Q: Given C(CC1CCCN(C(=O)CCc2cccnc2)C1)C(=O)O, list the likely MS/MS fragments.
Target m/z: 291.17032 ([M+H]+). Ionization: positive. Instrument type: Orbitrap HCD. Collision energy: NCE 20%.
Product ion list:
```
134.05965 | 18 (C8H8NO+)
140.10660 | 8 (C8H14NO+)
158.11719 | 3 (C8H16NO2+)
273.15991 | 3 (C16H21N2O2+)
291.17056 | 100 (C16H23N2O3+)
```
